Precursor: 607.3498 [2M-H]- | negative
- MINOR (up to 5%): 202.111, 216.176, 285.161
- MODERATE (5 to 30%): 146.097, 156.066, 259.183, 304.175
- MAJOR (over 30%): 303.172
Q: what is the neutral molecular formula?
C17H24N2O3
Rings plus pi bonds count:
7
Proposed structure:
CC(C)CC(NC(=O)C1(c2cccnc2)CCCC1)C(=O)O
Name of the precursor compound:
(2S)-4-methyl-2-{[1-(pyridin-3-yl)cyclopentyl]formamido}pentanoic acid
Which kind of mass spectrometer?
Bruker timsTOF Pro 2
Collision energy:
60 eV
CCS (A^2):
243.7
